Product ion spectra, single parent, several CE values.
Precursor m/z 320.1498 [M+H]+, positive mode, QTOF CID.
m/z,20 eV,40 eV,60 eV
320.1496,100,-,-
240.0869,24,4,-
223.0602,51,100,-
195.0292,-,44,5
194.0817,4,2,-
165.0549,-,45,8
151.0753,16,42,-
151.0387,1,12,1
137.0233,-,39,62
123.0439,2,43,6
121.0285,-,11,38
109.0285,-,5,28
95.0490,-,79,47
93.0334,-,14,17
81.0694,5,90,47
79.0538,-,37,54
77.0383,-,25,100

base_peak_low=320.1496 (C17H22NO5+); base_peak_high=77.0383 (C6H5+)
fragments	240.0869 C11H14NO5+; 223.0602 C11H11O5+; 195.0292 C9H7O5+; 165.0549 C9H9O3+; 151.0753 C9H11O2+; 151.0387 C8H7O3+; 137.0233 C7H5O3+; 123.0439 C7H7O2+
formula	C17H21NO5
smiles	CCOc1cc(C(=O)NC2CC=CCC2)ccc1OCC(=O)O
